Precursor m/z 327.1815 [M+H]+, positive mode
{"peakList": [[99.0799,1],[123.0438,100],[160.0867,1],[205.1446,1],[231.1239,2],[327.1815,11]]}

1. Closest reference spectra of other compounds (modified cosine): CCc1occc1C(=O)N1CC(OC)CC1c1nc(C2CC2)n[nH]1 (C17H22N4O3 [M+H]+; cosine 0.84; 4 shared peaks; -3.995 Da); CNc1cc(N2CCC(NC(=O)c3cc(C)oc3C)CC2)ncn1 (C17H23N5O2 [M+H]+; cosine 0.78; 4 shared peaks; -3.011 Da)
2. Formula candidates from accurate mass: C18H22N4O2 (-0.2 ppm), C10H24ClFN8O (-1.0 ppm), C11H22N10S (-2.3 ppm), C17H26O6 (+3.9 ppm); 17 CHNOPSFCl formulas within 5 ppm
3. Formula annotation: C18H22N4O2
4. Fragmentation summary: 123.0438 C7H7O2+
5. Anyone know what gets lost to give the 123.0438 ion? C11H16N4
6. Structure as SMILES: Cc1ccnc(N2CC3CN(C(=O)c4cc(C)oc4C)CC3C2)n1
7. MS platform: Orbitrap ID-X
8. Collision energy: NCE 30
